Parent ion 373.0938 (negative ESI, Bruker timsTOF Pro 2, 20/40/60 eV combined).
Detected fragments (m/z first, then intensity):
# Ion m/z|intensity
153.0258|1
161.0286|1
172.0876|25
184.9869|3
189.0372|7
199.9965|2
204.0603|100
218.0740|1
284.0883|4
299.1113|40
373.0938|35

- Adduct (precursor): [M-H]-
- Formula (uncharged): C18H16F2N4OS
- Putative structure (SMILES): Cc1cccc(-c2nnc(SCC(=O)Nc3ccc(F)c(F)c3)n2C)c1
- So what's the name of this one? N-(3,4-difluorophenyl)-2-{[4-methyl-5-(3-methylphenyl)-4H-1,2,4-triazol-3-yl]sulfanyl}acetamide
